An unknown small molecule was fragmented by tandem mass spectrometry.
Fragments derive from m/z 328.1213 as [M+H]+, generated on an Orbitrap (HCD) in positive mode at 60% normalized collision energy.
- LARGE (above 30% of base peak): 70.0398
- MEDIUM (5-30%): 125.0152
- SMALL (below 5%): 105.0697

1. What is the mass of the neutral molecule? 327.1138
2. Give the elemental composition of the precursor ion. C18H19ClN3O+
3. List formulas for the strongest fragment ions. 125.0152 C7H6Cl+, 105.0697 C8H9+, 70.0398 C2H4N3+
4. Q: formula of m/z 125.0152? C7H6Cl+
5. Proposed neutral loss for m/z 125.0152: C11H13N3O
6. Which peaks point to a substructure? 125.0152 = chlorobenzyl
7. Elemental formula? C18H18ClN3O
8. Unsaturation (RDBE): 11
9. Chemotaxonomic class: Phenylpropanoids and polyketides > Linear 1,3-diarylpropanoids
10. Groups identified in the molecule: alcohol; benzene ring; aryl chloride
11. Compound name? Brassinazole
12. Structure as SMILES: CC(O)(c1ccccc1)C(Cc1ccc(Cl)cc1)n1cncn1
